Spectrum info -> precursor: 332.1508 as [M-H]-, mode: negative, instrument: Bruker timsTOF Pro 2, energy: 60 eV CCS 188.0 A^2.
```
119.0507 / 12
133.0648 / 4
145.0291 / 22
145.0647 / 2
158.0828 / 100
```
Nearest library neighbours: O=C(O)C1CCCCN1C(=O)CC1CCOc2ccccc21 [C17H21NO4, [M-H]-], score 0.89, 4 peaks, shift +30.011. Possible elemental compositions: C19H27NS2 (-1.2 ppm), C18H23NO5 (+1.4 ppm), C12H25F2NO7 (-5.5 ppm), C11H23F4N5S (-8.9 ppm); 37 CHNOPSFCl formulas within 10 ppm. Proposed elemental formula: C18H23NO5. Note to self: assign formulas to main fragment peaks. 158.0828 C7H12NO3-, 145.0291 C9H5O2-, 133.0648 C9H9O-, 119.0507 C8H7O-. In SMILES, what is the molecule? O=C(O)CN(C(=O)Cc1ccc2c(c1)CCCO2)C1CCOCC1.
